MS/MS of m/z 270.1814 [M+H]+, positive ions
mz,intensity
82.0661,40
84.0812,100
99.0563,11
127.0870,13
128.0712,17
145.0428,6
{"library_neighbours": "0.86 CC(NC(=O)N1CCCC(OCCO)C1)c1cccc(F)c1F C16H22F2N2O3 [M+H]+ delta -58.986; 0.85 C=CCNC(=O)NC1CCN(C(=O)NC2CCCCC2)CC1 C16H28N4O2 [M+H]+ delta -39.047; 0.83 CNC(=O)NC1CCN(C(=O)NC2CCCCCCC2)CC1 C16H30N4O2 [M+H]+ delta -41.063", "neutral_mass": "269.1739", "formula": "C13H23N3O3", "smiles": "CC(C)OC(=O)N1CCC(NC(=O)NC2CC2)CC1", "instrument": "Bruker timsTOF Pro 2", "collision_energy": "60 eV", "ccs": "164.4"}
